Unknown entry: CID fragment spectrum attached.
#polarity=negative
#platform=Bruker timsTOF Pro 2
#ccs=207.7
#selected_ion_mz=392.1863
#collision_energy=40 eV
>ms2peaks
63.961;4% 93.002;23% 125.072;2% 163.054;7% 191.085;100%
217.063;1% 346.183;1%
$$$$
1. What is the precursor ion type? [M+HCOO]-
2. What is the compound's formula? C15H29N3O4S
3. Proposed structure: C1CN(S(=O)(=O)CC)CCC1NC(=O)NC1CCOC(C)(C)C1
